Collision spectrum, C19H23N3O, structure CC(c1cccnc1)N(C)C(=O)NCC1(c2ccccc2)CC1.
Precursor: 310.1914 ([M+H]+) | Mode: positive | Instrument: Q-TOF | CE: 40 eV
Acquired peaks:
mass=80.050, height=47 [C5H6N+]
mass=91.055, height=18 [C7H7+]
mass=106.066, height=96 [C7H8N+]
mass=108.081, height=100 [C7H10N+]
mass=120.082, height=18 [C8H10N+]
mass=122.084, height=17 [C7H10N2+]
mass=137.108, height=37 [C8H13N2+]
mass=163.087, height=16 [C9H11N2O+]
Ion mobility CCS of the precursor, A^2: 169.8
